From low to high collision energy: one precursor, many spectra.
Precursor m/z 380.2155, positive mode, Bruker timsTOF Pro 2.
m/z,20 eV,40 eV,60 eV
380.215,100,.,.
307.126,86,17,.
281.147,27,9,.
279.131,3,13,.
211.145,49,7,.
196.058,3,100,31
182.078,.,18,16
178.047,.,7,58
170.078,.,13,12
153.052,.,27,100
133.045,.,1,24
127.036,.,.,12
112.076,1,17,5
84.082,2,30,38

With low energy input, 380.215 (C20H28F2N3O2+) is the prominent product ion; with high energy input, 153.052 (C9H7F2+) is.
Question: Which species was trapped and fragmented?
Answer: [M+H]+
Question: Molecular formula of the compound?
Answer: C20H27F2N3O2
Question: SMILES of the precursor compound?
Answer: c1(F)cc(F)c2c(c1)CN(C(=O)C1CCCN(C(=O)NCC(C)C)C1)CC2
Question: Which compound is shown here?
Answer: 3-(5,7-difluoro-1,2,3,4-tetrahydroisoquinoline-2-carbonyl)-N-(2-methylpropyl)piperidine-1-carboxamide
